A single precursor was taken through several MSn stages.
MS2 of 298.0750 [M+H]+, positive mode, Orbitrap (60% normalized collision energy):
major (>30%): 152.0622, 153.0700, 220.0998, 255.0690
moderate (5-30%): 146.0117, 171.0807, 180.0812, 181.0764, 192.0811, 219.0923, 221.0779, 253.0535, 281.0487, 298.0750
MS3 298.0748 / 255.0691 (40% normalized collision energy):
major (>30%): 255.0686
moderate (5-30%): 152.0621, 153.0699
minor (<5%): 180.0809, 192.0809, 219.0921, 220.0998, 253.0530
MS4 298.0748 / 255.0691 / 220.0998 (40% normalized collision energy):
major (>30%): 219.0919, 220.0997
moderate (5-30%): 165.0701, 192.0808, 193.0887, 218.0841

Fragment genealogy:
C16H13ClN3O+, minus CHNO gives C15H12ClN2+, minus Cl gives C15H12N2+
Q: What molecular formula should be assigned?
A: C16H12ClN3O
Q: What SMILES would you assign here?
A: c1cccc(-c2cccc(-n3cc(Cl)c(N)nc3=O)c2)c1
